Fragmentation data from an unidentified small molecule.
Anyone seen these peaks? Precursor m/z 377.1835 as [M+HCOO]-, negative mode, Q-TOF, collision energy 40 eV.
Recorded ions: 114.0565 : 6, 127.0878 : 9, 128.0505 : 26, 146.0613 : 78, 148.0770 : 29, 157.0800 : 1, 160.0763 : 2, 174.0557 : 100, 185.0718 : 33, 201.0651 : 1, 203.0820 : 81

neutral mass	332.1848
precursor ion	C18H25N4O5-
fragments	203.0820 C11H11N2O2-, 185.0718 C11H9N2O-, 174.0557 C10H8NO2-, 148.0770 C9H10NO-, 146.0613 C9H8NO-
formula	C17H24N4O3
rdbe	8
groups	amide; lactam; urea; benzene ring; piperazine
smiles	C(=O)(NCCc1cccc(C(=O)NC)c1)N1CC(=O)N(C)C(C)C1
